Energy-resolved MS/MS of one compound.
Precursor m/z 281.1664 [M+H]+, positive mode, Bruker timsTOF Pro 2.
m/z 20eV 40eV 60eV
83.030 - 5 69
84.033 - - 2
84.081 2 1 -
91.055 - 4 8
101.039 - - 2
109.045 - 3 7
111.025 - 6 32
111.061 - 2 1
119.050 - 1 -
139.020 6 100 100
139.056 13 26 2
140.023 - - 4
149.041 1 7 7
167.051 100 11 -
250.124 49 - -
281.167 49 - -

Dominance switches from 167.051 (C9H8FO2+) to 139.020 (C7H4FO2+) across the collision energy range.
{"formula": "C15H21FN2O2", "smiles": "CCOc1c(F)cccc1C(=O)N1CCCC(NC)C1"}
